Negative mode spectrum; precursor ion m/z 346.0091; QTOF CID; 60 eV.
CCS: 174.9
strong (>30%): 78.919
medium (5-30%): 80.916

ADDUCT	[M-H]-
FORMULA	C16H14BrNO3
SMILES	O=C(O)CC(NC(=O)c1ccccc1Br)c1ccccc1
